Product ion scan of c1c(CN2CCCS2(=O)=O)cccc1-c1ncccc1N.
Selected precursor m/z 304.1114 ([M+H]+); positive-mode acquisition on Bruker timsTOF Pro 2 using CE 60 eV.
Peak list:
183.0920 100 C12H11N2+, 168.0684 66 C11H8N2+, 182.0840 39 C12H10N2+, 181.0764 22 C12H9N2+, 156.0740 7,
167.0689 7, 118.0533 5, 131.0611 4, 166.0644 3
Collision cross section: 164.8
